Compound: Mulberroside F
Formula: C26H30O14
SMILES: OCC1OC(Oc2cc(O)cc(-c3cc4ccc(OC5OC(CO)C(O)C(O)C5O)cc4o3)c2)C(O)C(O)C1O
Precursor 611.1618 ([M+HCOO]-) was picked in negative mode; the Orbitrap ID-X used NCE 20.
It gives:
241.050 100
403.101 54
